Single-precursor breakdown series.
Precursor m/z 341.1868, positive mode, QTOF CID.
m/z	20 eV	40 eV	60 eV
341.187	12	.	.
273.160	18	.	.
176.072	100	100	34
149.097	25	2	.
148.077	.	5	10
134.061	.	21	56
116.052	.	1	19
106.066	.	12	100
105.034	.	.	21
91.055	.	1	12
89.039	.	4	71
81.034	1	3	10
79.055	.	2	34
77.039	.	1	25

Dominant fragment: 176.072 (C10H10NO2+) at low energy, 106.066 (C7H8N+) at high energy.
Precursor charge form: [M+H]+. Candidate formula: C20H24N2O3. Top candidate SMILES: CC(=O)NCc1ccc(C(=O)N2CCC(C)CC2c2ccco2)cc1. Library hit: N-({4-[2-(furan-2-yl)-4-methylpiperidine-1-carbonyl]phenyl}methyl)acetamide.
